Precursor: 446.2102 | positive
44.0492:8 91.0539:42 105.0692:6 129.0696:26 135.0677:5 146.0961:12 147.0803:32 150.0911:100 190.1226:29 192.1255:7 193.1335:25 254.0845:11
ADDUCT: [M+H]+
FORMULA: C23H31N3O4S
FRAGMENTS: 254.0845 C12H16NO3S+, 193.1335 C11H17N2O+, 190.1226 C12H16NO+, 150.0911 C9H12NO+, 147.0803 C10H11O+, 146.0961 C10H12N+, 129.0696 C10H9+, 91.0539 C7H7+
SMILES: COc1ccccc1N1CCN(S(=O)(=O)CCNC(=O)CCCc2ccccc2)CC1
INSTRUMENT: Orbitrap ID-X
COLLISION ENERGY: NCE 60%
